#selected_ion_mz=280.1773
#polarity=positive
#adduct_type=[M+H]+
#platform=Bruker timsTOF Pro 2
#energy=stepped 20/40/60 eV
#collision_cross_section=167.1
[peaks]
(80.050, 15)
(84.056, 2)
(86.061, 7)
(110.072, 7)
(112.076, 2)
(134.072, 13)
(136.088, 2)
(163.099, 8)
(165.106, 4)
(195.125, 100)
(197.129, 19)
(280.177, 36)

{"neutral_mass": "279.1695", "precursor_ion": "C13H22N5O2+", "formula": "C13H21N5O2", "name": "N-cyclopropyl-2-[(2S,4R)-4-methoxy-2-(3-methyl-1H-1,2,4-triazol-5-yl)pyrrolidin-1-yl]acetamide", "smiles": "C1(NC(=O)CN2CC(OC)CC2c2nc(C)n[nH]2)CC1"}
